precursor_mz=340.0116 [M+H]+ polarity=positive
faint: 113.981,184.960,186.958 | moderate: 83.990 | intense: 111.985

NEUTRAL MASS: 339.0041
FORMULA: C13H14BrN3OS
PRECURSOR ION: C13H15BrN3OS+
RDBE: 8
SMILES: CN(C)Cc1ccc(NC(=O)c2cscn2)cc1Br
INSTRUMENT: Bruker timsTOF Pro 2
COLLISION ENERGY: 60 eV
CCS: 171.5
